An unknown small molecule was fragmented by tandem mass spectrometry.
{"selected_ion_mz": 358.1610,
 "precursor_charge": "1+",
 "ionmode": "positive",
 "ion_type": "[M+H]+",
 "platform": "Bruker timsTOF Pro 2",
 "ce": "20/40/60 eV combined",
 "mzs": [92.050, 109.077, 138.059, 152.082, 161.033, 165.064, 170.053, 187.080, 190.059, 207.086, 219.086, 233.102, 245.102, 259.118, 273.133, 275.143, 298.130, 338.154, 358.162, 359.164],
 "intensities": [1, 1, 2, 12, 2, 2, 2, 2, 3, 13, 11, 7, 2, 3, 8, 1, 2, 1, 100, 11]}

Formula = C14H18F3N7O
Groups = aniline nitrogen, piperidine, pyrimidine, trifluoromethyl
Name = 5-{1-[4-(dimethylamino)-6-(trifluoromethyl)pyrimidin-2-yl]piperidin-3-yl}-2,3-dihydro-1H-1,2,4-triazol-3-one
Smiles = CN(C)c1cc(C(F)(F)F)nc(N2CCCC(c3nc(=O)[nH][nH]3)C2)n1
